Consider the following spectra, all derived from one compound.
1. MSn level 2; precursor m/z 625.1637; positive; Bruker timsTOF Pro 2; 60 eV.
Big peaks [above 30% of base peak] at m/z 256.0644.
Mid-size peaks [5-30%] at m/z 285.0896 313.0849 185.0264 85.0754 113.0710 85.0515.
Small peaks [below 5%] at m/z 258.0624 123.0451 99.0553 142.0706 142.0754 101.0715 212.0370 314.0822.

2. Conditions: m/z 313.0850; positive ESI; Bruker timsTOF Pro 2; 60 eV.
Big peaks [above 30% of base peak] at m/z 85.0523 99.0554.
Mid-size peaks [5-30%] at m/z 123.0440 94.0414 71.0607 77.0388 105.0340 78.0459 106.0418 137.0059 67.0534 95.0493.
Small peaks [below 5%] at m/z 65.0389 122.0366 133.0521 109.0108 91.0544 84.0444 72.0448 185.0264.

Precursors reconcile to 312.0782 from 625.1637 as [2M+H]+, 312.0777 from 313.0850 as [M+H]+.
{"formula": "C13H16N2O5S", "fragments": "from the [2M+H]+ precursor, 313.0849 C13H17N2O5S+; 285.0896 C12H17N2O4S+; 256.0644 C11H14NO4S+; 185.0264 C8H9O3S+; 85.0754 C4H9N2+", "name": "4-[2-(3-methanesulfonylphenoxy)acetyl]piperazin-2-one", "smiles": "CS(=O)(=O)c1cccc(OCC(=O)N2CCNC(=O)C2)c1"}
